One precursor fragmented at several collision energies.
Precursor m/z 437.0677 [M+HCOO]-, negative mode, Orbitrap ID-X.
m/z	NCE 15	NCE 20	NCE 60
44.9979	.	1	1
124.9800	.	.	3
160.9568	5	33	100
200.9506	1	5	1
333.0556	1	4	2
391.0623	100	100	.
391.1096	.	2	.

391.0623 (C19H17Cl2N2O3-) dominates at low energy and 160.9568 (C6H3Cl2O-) at high energy.
Q: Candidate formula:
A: C19H18Cl2N2O3
Q: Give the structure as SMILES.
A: O=C(COc1ccc(Cl)cc1Cl)Nc1cccc(N2CCCCC2=O)c1
